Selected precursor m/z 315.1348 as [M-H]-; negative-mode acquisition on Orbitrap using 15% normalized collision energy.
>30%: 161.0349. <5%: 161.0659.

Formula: C17H20N2O4
Precursor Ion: C17H19N2O4-
Fragments: 161.0349 C8H5N2O2-
Smiles: C1CCC(OC(=O)CCn2[nH]c(=O)c3ccccc3c2=O)CC1
